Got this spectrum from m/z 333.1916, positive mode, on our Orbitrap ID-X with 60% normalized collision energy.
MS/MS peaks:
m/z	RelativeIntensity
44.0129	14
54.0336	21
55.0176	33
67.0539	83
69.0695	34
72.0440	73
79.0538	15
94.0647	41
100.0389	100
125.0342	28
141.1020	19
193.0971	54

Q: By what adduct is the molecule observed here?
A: [M+H]+
Q: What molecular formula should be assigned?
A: C17H24N4O3
Q: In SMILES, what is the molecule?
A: n1nc(C2CCCC2)oc1CCC(=O)N1CCC2(CNC(=O)C2)C1
